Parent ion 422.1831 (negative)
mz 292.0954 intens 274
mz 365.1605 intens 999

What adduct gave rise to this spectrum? [M-H]-. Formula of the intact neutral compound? C22H25N5O4. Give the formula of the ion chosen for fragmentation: C22H24N5O4-. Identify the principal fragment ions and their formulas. 365.1605 C20H21N4O3-. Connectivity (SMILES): CNC(=O)Nc1cc(Oc2cncc(C)c2)c(-c2ccc(OCC(C)(C)O)nc2)cn1. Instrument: Orbitrap ID-X. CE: NCE 30%.
